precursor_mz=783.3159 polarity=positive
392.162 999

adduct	[2M+H]+
formula	C22H21N3O4
fragments	392.162 C22H22N3O4+
instrument	Bruker timsTOF Pro 2
collision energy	20 eV
ccs	287.4
